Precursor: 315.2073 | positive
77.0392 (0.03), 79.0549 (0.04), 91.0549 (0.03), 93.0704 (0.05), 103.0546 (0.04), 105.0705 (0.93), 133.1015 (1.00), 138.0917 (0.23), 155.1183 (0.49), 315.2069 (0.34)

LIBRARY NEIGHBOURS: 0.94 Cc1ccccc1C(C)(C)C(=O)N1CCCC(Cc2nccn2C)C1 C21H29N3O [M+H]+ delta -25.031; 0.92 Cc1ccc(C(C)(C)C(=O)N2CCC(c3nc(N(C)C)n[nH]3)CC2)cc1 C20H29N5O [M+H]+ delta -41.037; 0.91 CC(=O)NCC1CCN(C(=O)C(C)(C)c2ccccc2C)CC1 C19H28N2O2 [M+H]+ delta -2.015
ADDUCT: [M+H]+
CANDIDATE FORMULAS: C11H28ClFN6O (+1.0 ppm), C19H26N2O2 (+1.9 ppm), C17H25F3N2 (+9.7 ppm); 18 CHNOPSFCl formulas within 10 ppm
FORMULA: C19H26N2O2
FRAGMENTS: 155.1183 C8H15N2O+, 138.0917 C8H12NO+, 133.1015 C10H13+, 105.0705 C8H9+, 93.0704 C7H9+
DIAGNOSTIC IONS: 77.0392 = phenyl
SMILES: Cc1ccccc1C(C)(C)C(=O)NC1CCC(=O)NC12CCC2
INSTRUMENT: Bruker timsTOF Pro 2
COLLISION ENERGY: 20/40/60 eV combined
CCS: 176.2
